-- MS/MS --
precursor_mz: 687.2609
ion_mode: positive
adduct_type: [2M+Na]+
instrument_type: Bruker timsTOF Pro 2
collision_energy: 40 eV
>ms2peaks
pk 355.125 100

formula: C15H19F3N2O3
